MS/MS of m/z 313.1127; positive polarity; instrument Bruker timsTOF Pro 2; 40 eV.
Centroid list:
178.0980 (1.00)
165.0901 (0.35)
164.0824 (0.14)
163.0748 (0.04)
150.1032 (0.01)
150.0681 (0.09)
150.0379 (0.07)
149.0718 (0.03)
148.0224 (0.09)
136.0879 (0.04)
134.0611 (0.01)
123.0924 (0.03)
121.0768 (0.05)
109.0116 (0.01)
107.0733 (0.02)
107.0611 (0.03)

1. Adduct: [M+H]+
2. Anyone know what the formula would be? C16H16N4OS
3. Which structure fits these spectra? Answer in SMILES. Cn1nc2c(cc1=O)CN(Cc1nc3ccccc3s1)CC2
